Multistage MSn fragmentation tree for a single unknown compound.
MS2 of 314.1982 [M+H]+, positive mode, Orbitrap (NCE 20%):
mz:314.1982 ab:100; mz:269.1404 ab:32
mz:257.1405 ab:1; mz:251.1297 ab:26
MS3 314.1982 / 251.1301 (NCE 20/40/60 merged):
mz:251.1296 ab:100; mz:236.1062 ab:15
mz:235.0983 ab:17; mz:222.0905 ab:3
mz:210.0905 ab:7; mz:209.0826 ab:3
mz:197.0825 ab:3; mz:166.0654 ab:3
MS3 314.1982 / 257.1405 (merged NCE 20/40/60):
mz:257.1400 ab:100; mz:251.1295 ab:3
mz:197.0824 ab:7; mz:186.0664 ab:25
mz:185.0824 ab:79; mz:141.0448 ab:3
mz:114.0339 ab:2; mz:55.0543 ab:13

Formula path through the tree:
C17H24N5O+, minus C2H9NO gives C15H15N4+
C17H24N5O+, minus C3H7N gives C14H17N4O+
Question: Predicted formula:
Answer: C17H23N5O
Question: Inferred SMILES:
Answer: CCNCc1nc2c(N)nc3ccccc3c2n1CC(C)(C)O
Question: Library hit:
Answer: Gardiquimod
